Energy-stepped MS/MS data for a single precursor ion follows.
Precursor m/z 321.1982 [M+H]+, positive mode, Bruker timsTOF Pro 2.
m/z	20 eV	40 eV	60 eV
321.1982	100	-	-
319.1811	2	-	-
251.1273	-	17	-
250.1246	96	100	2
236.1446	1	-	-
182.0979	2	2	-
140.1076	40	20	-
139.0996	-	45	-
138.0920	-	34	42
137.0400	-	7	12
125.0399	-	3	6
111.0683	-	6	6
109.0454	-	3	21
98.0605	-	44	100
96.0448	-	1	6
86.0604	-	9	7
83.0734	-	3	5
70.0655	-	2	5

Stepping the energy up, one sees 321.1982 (C18H26FN2O2+) lose its lead to 98.0605 (C5H8NO+).
Question: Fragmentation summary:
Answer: 250.1246 C14H17FNO2+; 140.1076 C8H14NO+; 139.0996 C8H13NO+; 137.0400 C8H6FO+; 109.0454 C7H6F+; 98.0605 C5H8NO+
Question: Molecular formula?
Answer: C18H25FN2O2
Question: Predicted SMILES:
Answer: CC(C)C1NCCC1C(=O)N1CCC(Oc2cccc(F)c2)C1
